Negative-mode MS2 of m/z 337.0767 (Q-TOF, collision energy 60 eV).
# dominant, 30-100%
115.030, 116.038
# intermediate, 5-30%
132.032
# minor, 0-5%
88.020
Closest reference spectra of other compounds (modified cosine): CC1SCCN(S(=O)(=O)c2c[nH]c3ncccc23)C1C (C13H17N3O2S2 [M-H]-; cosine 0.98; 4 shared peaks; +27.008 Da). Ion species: [M-H]-. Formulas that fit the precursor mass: C17H14N4O2S (+0.7 ppm), C14H12F6N2O (-4.2 ppm), C10H11FN10OS (+5.2 ppm); 102 CHNOPSFCl formulas within 10 ppm. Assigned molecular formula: C17H14N4O2S. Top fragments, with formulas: 116.038 C7H4N2-; 115.030 C7H3N2-. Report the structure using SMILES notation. CN(c1ccc2ccccc2n1)S(=O)(=O)c1c[nH]c2ncccc12.
